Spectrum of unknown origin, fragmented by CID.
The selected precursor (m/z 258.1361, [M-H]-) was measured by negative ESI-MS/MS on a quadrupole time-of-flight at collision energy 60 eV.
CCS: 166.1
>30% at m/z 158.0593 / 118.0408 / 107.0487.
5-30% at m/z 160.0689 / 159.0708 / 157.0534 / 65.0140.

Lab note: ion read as [M-H]-, so M = 258.1361 + 1.0073 = 259.1434 Da.
Considering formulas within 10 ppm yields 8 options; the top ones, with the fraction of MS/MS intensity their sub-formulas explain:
C13H17N5O +0.3 ppm, 96%
C10H18FN5O2 -4.2 ppm, 46%
C8H17F4N5 +5.3 ppm, 33%
C11H22N3O2P -6.1 ppm, 46%
C12H22ClN3O -6.8 ppm, 46%
Chosen: C13H17N5O. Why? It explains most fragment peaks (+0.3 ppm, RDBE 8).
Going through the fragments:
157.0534 C8H5N4-, loss of C5H11NO
118.0408 C6H4N3-, loss of C7H12N2O
65.0140 C3HN2-, loss of C10H15N3O
Fragment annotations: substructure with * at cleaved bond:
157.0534 *Nc1ccc(-n2cccn2)nc1
65.0140 *n1cccn1
The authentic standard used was 3-(2-methylpropyl)-1-[6-(1H-pyrazol-1-yl)pyridin-3-yl]urea, C13H17N5O, SMILES CC(C)CNC(=O)Nc1ccc(-n2cccn2)nc1.
